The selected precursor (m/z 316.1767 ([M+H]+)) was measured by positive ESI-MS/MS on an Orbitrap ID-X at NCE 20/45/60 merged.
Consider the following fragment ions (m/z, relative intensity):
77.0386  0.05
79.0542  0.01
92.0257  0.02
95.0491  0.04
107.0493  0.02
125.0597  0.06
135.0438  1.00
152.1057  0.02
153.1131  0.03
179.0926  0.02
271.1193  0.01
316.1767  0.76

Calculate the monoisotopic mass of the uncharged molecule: 315.1695. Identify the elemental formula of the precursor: C16H22N5O2+. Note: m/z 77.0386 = C6H5+. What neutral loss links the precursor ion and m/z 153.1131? C9H9NO2. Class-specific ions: 135.0438 = methylenedioxybenzyl or methoxybenzoyl; 77.0386 = phenyl. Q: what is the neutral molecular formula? C16H21N5O2. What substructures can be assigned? amide; methoxy; aniline nitrogen; benzene ring; pyrimidine. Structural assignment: COc1ccc(C(=O)Nc2cnc(N(C)C)nc2N(C)C)cc1.
